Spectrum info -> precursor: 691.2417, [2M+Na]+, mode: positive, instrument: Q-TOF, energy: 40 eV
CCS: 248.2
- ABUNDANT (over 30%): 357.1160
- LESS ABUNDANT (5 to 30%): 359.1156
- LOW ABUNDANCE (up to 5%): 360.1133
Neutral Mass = 334.1264
Formula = C16H19FN4OS
Precursor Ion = C32H38F2N8NaO2S2+
